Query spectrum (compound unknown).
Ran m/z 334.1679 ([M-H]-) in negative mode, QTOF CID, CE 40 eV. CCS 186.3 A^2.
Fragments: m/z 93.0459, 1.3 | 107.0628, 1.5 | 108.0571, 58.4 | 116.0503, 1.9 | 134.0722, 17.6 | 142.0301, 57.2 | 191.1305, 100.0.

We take [M-H]-, so the intact neutral weighs 334.1679 + 1.0073 = 335.1752 Da.
Mass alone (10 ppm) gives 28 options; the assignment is C19H21N5O, error +1.7 ppm, RDBE 12.
Assign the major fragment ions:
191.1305 C10H15N4-, loss of C9H5NO
142.0301 C9H4NO-, loss of C10H16N4
134.0722 C7H8N3-, loss of C12H12N2O
108.0571 C5H6N3-, loss of C14H14N2O
Substructures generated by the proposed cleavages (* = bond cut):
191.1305 *N1CCC(Nc2ccc(C)nn2)CC1
142.0301 *C(=O)Cc1ccc(C#N)cc1
108.0571 *Nc1ccc(C)nn1
In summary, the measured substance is Cc1ccc(NC2CCN(C(=O)Cc3ccc(C#N)cc3)CC2)nn1, of composition C19H21N5O.
